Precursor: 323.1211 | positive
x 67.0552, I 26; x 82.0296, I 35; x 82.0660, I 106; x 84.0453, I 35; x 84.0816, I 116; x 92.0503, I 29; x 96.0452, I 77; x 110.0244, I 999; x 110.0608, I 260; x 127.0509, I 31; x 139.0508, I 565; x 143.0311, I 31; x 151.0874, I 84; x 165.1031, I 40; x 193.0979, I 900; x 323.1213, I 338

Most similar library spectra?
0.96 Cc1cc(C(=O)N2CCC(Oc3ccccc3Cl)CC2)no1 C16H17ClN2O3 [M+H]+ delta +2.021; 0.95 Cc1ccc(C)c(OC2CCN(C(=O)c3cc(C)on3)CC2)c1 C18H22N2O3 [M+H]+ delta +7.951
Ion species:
[M+H]+
Neutral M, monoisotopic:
322.1129
Proposed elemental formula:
C16H16F2N2O3
Predicted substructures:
amide; benzene ring; piperidine; aryl fluoride
Top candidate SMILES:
C1CN(C(=O)c2cc(C)on2)CCC1Oc1ccc(F)cc1F
Which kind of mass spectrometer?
Bruker timsTOF Pro 2
CE:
20/40/60 eV combined
Collision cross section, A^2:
173.2
